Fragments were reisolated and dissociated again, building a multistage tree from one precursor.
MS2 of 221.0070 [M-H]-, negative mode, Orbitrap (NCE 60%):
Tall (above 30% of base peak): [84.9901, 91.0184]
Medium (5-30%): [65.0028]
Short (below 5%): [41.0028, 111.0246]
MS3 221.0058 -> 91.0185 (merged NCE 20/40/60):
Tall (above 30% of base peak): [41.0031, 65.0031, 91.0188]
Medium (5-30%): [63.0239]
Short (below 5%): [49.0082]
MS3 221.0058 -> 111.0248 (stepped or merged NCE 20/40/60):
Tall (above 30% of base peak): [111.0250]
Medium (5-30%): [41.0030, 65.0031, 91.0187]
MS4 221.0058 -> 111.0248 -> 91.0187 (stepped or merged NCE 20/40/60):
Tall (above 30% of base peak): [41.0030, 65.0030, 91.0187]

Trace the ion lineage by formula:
C8H4F3O4- -(C2HF3O3)-> C6H3O-
Candidate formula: C8H5F3O4
What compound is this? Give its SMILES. O=C(O)c1cccc(O)c1OC(F)(F)F
Which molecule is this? 3-hydroxy-2-(trifluoromethoxy)benzoic acid
